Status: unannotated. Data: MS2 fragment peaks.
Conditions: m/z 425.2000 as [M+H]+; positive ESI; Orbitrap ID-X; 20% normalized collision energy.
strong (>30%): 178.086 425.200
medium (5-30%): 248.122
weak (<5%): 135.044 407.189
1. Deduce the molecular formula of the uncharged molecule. C23H28N4O2S
2. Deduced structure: COc1ccc(C(=O)NCCN2CCN(c3nc4c(C)c(C)ccc4s3)CC2)cc1
